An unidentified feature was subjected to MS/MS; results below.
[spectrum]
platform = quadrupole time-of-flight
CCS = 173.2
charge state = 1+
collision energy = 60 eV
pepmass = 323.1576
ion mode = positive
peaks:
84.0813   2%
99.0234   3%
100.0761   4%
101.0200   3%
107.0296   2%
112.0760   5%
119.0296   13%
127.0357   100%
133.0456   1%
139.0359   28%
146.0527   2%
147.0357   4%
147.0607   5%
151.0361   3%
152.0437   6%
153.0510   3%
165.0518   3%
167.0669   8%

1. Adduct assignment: [M+H]+
2. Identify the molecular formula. C17H20F2N2O2
3. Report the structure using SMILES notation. O=C1NCCCC1CNC(=O)C1(c2ccc(F)cc2F)CCC1
